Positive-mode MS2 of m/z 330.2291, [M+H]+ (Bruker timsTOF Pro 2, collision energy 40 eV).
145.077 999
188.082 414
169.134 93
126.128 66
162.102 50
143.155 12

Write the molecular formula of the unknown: C18H27N5O. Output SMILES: CN1CCC(CCNC(=O)NCc2nc3ccccc3n2C)CC1.
